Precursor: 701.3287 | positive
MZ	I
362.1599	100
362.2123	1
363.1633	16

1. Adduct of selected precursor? [2M+Na]+
2. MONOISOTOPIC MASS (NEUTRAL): 339.1695
3. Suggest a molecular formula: C18H21N5O2
4. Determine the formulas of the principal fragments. 362.1599 C18H21N5NaO2+
5. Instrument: Bruker timsTOF Pro 2
6. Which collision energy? 60 eV
7. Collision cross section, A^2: 284.4
